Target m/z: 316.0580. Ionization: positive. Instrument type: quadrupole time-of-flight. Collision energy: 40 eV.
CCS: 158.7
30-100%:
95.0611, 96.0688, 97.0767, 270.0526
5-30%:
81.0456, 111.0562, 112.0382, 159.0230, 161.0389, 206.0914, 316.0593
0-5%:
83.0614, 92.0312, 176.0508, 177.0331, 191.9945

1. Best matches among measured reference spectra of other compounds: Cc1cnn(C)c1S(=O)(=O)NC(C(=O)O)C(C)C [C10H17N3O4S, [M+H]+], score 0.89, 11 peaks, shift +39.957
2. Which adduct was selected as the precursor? [M+H]+
3. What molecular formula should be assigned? C9H12F3N3O4S
4. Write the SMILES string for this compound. Cc1cnn(C)c1S(=O)(=O)NC(CC(F)(F)F)C(=O)O
5. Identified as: 2-(1,4-dimethyl-1H-pyrazole-5-sulfonamido)-4,4,4-trifluorobutanoic acid
